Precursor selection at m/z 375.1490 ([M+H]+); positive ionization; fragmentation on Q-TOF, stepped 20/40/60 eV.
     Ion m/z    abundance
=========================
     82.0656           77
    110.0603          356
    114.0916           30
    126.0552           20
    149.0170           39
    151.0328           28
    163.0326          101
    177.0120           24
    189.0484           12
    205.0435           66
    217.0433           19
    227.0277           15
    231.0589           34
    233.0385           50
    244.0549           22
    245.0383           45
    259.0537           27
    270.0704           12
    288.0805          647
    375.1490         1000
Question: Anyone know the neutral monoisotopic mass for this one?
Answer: 374.1413
Question: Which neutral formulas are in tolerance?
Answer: C18H22N4O3S (+1.2 ppm), C13H26O12 (-1.9 ppm), C16H27N2O4PS (-3.2 ppm); 103 CHNOPSFCl formulas within 10 ppm
Question: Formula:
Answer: C18H22N4O3S
Question: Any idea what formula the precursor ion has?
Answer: C18H23N4O3S+
Question: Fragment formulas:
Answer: 288.0805 C14H14N3O2S+, 245.0383 C12H9N2O2S+, 233.0385 C11H9N2O2S+, 205.0435 C10H9N2OS+, 163.0326 C8H7N2S+, 149.0170 C7H5N2S+, 110.0603 C6H8NO+, 82.0656 C5H8N+
Question: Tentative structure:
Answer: O=C(Nc1ccc2scnc2c1)C1CC(=O)N(CCN2CCOCC2)C1
Question: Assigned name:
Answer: N-(1,3-benzothiazol-5-yl)-1-[2-(morpholin-4-yl)ethyl]-5-oxopyrrolidine-3-carboxamide
